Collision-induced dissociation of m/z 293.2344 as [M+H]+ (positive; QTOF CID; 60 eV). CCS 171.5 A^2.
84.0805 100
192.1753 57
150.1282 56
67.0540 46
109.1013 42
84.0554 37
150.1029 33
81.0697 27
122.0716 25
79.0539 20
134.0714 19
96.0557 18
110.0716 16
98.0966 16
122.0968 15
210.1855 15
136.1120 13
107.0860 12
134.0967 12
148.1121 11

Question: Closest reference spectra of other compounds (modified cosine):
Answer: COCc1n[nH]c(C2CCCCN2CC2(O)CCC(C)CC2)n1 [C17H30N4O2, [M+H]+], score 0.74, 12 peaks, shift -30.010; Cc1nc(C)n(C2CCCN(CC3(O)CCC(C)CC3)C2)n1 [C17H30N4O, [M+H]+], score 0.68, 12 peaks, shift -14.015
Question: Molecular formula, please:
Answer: C16H28N4O
Question: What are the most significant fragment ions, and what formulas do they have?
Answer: 192.1753 C13H22N+; 150.1282 C10H16N+; 150.1029 C8H12N3+; 109.1013 C8H13+; 84.0805 C5H10N+; 84.0554 C3H6N3+; 81.0697 C6H9+; 67.0540 C5H7+
Question: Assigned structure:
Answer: Cc1nc(C2CCCCN2CC2(O)CCC(C)CC2)n[nH]1
